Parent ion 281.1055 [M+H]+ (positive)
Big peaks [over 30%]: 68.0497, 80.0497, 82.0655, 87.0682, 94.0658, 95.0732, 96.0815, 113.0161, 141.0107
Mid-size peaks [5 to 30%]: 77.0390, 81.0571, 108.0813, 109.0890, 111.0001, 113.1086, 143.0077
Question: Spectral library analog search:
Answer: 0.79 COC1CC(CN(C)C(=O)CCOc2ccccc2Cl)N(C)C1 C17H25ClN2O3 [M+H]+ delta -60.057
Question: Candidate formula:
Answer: C14H17ClN2O2
Question: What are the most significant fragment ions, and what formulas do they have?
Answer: 141.0107 C7H6ClO+, 96.0815 C6H10N+, 94.0658 C6H8N+, 82.0655 C5H8N+, 68.0497 C4H6N+
Question: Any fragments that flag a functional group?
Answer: 77.0390 = phenyl
Question: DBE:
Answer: 7
Question: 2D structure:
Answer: O=C(COc1ccccc1Cl)N1CCC2CNCC21
Question: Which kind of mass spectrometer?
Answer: Bruker timsTOF Pro 2
Question: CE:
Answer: 40 eV
Question: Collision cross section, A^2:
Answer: 158.5
